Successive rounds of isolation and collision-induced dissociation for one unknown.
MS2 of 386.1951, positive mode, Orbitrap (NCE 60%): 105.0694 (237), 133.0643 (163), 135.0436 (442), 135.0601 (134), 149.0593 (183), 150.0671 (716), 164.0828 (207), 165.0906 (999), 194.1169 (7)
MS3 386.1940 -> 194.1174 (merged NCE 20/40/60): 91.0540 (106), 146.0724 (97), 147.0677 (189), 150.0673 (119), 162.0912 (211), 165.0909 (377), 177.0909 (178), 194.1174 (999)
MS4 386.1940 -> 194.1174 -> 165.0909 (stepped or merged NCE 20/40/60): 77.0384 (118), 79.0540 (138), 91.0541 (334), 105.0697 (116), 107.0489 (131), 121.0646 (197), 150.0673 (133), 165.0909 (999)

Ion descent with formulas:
C22H28NO5+ -(C11H12O3)-> C11H16NO2+ -(CH3N)-> C10H13O2+
1. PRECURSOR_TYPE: [M+H]+
2. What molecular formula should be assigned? C22H27NO5
3. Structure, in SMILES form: COc1ccc(CCNC(=O)COc2cccc3c2OC(C)(C)C3)cc1OC
